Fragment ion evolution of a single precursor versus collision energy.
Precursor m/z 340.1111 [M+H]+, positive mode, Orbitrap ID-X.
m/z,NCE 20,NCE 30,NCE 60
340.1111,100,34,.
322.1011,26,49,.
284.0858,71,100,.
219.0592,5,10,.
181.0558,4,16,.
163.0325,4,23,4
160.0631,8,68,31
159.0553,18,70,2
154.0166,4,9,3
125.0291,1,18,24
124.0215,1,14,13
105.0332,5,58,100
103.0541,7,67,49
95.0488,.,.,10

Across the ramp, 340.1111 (C18H18N3O2S+) is the base peak at the low end and 105.0332 (C7H5O+) at the high end.
fragments: 322.1011 C18H16N3OS+; 284.0858 C15H14N3OS+; 181.0558 C9H11NOS+; 163.0325 C8H7N2S+; 160.0631 C9H8N2O+; 159.0553 C9H7N2O+; 125.0291 C6H7NS+; 124.0215 C6H6NS+
formula: C18H17N3O2S
smiles: CCC(=O)Nc1ccc(SCc2nnc(-c3ccccc3)o2)cc1
name: N-(4-{[(5-PHENYL-1,3,4-OXADIAZOL-2-YL)METHYL]SULFANYL}PHENYL)PROPANAMIDE
